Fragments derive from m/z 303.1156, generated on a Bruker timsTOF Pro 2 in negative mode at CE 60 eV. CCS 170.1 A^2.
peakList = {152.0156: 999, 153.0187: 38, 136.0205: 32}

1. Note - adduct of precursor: [M-H]-
2. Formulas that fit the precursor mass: C17H21O3P (+0.1 ppm), C16H17FN2O3 (+1.8 ppm), C10H22ClFN2O5 (+9.0 ppm), C14H16F4N2O (+9.9 ppm); 44 CHNOPSFCl formulas within 10 ppm
3. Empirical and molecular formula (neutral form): C16H17FN2O3
4. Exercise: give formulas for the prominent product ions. 152.0156 C7H3FNO2-, 136.0205 C7H3FNO-
5. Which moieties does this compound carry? amide; benzene ring; pyridine; aryl fluoride
6. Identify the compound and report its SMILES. CC(C)(C)Oc1cc(F)ccc1NC(=O)c1cc[nH]c(=O)c1
